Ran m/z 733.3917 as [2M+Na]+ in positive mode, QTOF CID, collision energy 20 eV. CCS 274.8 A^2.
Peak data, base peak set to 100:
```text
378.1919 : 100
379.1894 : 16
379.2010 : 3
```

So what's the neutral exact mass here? 355.2008. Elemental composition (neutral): C19H25N5O2. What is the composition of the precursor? C38H50N10NaO4+.
